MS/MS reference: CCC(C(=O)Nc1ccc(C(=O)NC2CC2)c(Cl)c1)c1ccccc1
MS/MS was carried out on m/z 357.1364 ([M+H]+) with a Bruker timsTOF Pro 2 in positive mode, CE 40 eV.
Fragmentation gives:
91.0545	38	C7H7+
119.0859	13	C9H11+
126.0108	5	C6H5ClN+
154.0059	100	C7H5ClNO+
